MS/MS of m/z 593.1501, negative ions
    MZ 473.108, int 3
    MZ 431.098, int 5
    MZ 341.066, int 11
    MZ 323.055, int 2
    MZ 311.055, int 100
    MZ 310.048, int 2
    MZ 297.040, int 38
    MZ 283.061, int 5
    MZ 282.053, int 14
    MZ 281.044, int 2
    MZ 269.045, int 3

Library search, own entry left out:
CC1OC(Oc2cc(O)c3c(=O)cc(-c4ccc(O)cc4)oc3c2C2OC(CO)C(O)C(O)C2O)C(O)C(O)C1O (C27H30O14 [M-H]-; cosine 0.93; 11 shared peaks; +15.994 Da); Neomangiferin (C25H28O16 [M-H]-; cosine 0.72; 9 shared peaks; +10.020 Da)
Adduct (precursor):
[M-H]-
Identify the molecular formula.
C27H30O15
Compound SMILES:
O=c1cc(-c2ccc(O)cc2)oc2cc(OC3OC(CO)C(O)C(O)C3O)c(C3OC(CO)C(O)C(O)C3O)c(O)c12
Which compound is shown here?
Saponarin
Which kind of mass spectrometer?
Orbitrap ID-X
Energy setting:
NCE 45
